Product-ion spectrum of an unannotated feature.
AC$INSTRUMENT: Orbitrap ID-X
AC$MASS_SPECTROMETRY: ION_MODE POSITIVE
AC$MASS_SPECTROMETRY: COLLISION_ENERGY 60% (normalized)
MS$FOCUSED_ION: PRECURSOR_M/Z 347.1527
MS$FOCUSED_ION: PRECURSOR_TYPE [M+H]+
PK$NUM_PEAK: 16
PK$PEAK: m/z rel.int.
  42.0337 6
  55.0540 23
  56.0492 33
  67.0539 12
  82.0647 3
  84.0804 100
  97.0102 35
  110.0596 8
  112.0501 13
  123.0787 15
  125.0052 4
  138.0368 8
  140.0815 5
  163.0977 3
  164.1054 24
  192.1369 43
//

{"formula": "C17H22N4O2S", "smiles": "CCOc1nccnc1NC1CCN(C(=O)Cc2cccs2)CC1", "name": "1-{4-[(3-ETHOXYPYRAZIN-2-YL)AMINO]PIPERIDIN-1-YL}-2-(THIOPHEN-2-YL)ETHAN-1-ONE"}
